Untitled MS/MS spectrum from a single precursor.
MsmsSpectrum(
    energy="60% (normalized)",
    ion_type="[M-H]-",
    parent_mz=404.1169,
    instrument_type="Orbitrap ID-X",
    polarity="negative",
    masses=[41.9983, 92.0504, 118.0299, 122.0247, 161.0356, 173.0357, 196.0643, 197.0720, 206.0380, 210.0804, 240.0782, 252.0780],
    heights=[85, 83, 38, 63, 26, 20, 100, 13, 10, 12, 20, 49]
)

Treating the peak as [M-H]- leaves a neutral of 404.1169 + 1.0073 = 405.1242 Da.
Of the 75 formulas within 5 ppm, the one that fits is C23H20ClN3O2 (-0.6 ppm, RDBE 15).
Sub-formulas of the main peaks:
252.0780 C14H10N3O2-, loss of C9H9Cl
240.0782 C13H10N3O2-, loss of C10H9Cl
173.0357 C9H5N2O2-, loss of C14H14ClN
161.0356 C8H5N2O2-, loss of C15H14ClN
118.0299 C7H4NO-, loss of C16H15ClN2O
92.0504 C6H6N-, loss of C17H13ClN2O2
41.9983 CNO-, loss of C22H19ClN2O; cyanate
Spectrum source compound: O=C(NCC1(c2ccc(Cl)cc2)CC1)c1ccc(NC(=O)c2ccncc2)cc1, C23H20ClN3O2.
